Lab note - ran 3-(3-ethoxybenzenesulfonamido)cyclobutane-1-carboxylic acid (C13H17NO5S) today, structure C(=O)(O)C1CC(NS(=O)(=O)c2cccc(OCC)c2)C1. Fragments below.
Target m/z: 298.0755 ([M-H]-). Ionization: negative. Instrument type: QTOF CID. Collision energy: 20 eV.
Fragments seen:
tall [over 30%] at m/z 185.0279 [C8H9O3S-], 298.0764 [C13H16NO5S-].
medium [5 to 30%] at m/z 200.0392 [C8H10NO3S-], 254.0867 [C12H16NO3S-].
short [up to 5%] at m/z 121.0656 [C8H9O-].
Collision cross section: 162.6
